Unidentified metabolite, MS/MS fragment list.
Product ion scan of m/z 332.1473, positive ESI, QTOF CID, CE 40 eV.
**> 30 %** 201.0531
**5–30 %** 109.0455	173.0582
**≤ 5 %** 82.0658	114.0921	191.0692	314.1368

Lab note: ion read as [M+H]+, so M = 332.1473 - 1.0073 = 331.1400 Da.
Searched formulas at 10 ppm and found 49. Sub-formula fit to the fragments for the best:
C11H18FN7O4 -1.2 ppm, 100%
C16H20F3NO3 +1.5 ppm, 100%
C13H21F4NO4 -2.0 ppm, 100%
C19H19F2NO2 +4.9 ppm, 99%
C16H23F2NO2S -5.2 ppm, 94%
C16H20F3NO3 and C11H18FN7O4 tie on the fragments. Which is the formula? C16H20F3NO3 (+1.5 ppm, RDBE 6).
What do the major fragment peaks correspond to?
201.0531 C10H8F3O+, loss of C6H13NO2
173.0582 C9H8F3+, loss of C7H13NO3
114.0921 C6H12NO+, loss of C10H9F3O2
Likely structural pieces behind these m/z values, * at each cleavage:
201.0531 *C(=O)c1ccc(CCC(F)(F)F)cc1
173.0582 *c1ccc(CCC(F)(F)F)cc1
114.0921 *CC1CC(OC)CN1*
The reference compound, COC1CC(CO)N(C(=O)c2ccc(CCC(F)(F)F)cc2)C1, has the formula C16H20F3NO3.
Stereochemistry: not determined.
